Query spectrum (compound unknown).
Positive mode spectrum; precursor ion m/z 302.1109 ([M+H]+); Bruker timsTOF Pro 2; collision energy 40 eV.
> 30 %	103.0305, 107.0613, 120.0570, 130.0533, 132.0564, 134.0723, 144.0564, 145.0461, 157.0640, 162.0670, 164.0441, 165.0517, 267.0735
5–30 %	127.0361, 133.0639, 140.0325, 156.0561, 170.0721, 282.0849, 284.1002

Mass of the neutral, [M+H]+ basis: 302.1109 - 1.0073 = 301.1036 Da
38 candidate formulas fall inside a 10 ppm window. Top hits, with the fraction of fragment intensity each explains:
C11H11N9O2 +0.2 ppm, 90%
C13H14F3N3O2 -0.6 ppm, 90%
C16H13F2N3O +3.2 ppm, 94%
C13H17F2N3OS -8.0 ppm, 87%
Top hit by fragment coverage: C16H13F2N3O [+3.2 ppm, RDBE 11]
Proposed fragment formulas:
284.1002 C16H12F2N3+, loss of water (H2O)
267.0735 C16H9F2N2+, loss of H5NO
165.0517 C10H7F2+, loss of C6H7N3O
164.0441 C10H6F2+, loss of C6H8N3O
162.0670 C8H8N3O+, loss of C8H6F2
156.0561 C9H6N3+, loss of C7H8F2O
133.0639 C9H9O+, loss of C7H5F2N3
Note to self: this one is c1ccc(C#N)c(N2CC(O)CC2c2ccc(F)c(F)c2)n1, C16H13F2N3O.
